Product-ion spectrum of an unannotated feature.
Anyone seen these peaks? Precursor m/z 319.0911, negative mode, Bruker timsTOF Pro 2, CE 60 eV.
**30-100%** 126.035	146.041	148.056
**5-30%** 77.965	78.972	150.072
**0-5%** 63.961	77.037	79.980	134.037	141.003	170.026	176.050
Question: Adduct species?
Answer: [M-H]-
Question: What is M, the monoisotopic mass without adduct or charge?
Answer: 320.0995
Question: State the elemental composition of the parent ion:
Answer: C16H16FN2O2S-
Question: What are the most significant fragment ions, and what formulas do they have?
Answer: 176.050 C13H6N-, 150.072 C9H9FN-, 148.056 C9H7FN-, 78.972 HNO2S-, 77.965 NO2S-
Question: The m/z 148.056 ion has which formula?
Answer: C9H7FN-
Question: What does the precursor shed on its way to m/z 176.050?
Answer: C3H10FNO2S
Question: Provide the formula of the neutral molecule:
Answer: C16H17FN2O2S
Question: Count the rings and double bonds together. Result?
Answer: 9
Question: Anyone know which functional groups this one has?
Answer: aniline nitrogen, sulfonamide, benzene ring, aryl fluoride
Question: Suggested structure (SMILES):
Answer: NS(=O)(=O)c1ccccc1CN1CCCc2cc(F)ccc21
